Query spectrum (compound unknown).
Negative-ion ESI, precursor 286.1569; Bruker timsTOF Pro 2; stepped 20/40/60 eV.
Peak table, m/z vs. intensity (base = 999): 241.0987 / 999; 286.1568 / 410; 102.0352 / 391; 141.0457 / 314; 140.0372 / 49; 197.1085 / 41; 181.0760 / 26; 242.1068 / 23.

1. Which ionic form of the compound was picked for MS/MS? [M-H]-
2. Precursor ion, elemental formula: C16H20N3O2-
3. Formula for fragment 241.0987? C14H13N2O2-
4. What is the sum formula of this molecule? C16H21N3O2
5. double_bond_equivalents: 8
6. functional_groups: amide, nitrile, benzene ring
7. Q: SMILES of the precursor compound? CC(C)CC(NC(=O)c1ccc(C#N)cc1)C(=O)N(C)C
